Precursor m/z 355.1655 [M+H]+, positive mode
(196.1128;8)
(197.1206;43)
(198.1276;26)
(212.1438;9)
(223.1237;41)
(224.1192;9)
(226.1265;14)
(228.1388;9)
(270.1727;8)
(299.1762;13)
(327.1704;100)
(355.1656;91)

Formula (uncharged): C20H22N2O4. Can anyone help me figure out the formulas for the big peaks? 327.1704 C19H23N2O3+, 299.1762 C18H23N2O2+, 270.1727 C17H22N2O+, 223.1237 C15H15N2+, 198.1276 C14H16N+, 197.1206 C14H15N+, 196.1128 C14H14N+. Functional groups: carboxylic acid; amide; benzene ring; pyridine; morpholine. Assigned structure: Cc1cc(C)c2nc(C3CC3)cc(C(=O)N3CCOC(C(=O)O)C3)c2c1. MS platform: Bruker timsTOF Pro 2. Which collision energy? 40 eV. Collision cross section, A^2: 186.0.
